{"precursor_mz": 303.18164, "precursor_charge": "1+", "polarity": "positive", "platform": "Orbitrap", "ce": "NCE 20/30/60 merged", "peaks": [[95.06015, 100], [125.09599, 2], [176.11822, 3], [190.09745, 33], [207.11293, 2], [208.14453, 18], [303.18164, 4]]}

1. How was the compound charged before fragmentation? [M+H]+
2. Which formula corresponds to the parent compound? C16H22N4O2
3. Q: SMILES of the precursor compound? COC1CC(COc2cccnc2)N(Cc2ccnn2C)C1
